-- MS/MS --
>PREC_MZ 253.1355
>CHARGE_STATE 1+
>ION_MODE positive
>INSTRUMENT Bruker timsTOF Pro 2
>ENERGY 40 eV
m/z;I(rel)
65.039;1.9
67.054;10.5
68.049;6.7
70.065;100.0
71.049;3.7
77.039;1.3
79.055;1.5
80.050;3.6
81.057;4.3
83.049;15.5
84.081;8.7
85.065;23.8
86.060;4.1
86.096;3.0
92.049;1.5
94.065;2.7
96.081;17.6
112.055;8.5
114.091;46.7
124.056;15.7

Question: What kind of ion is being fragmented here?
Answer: [M+H]+
Question: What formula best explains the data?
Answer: C13H17FN2O2
Question: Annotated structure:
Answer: O=C(CNCC1CCCO1)Nc1ccc(F)cc1
